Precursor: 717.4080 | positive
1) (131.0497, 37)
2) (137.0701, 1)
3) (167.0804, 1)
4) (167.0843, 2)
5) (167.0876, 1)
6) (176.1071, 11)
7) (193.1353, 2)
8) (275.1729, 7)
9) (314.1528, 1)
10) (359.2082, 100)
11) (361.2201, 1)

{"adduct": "[2M+H]+", "formula": "C19H26N4O3", "fragments": "359.2082 C19H27N4O3+, 176.1071 C11H14NO+, 131.0497 C9H7O+", "smiles": "Cc1noc(C2(NC(=O)c3ccc(CCN(C)C)cc3)CCOCC2)n1", "instrument": "Bruker timsTOF Pro 2", "collision_energy": "60 eV", "ccs": "261.2"}
